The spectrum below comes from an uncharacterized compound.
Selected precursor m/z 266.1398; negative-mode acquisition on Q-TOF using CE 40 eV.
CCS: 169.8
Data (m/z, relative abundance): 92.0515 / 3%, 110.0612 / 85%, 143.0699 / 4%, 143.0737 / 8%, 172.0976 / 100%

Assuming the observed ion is [M-H]-, M is 266.1398 + 1.0073 = 267.1471 Da.
Candidates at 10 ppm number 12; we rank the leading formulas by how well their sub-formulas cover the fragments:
C14H21NO4 +0.1 ppm, 100%
C7H18FN7O3 +5.8 ppm, 100%
C7H21N7O2S -2.5 ppm, 98%
C8H22N5O3P +3.9 ppm, 98%
C12H23F2NOS +0.9 ppm, 96%
Parsimony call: C14H21NO4 (+0.1 ppm, RDBE 5) beats C7H18FN7O3, which covers the fragments equally but needs more heteroatom kinds.
Given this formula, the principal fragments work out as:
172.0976 C8H14NO3-, loss of C6H6O
143.0737 C10H9N-, loss of C4H11O4
143.0699 C7H11O3-, loss of C7H9NO
110.0612 C6H8NO-, loss of C8H12O3
92.0515 C6H6N-, loss of C8H14O4
Our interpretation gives 3-(2-cyclobutylideneacetamido)-2-(oxan-4-yl)propanoic acid (C14H21NO4): O=C(C=C1CCC1)NCC(C(=O)O)C1CCOCC1
Isomeric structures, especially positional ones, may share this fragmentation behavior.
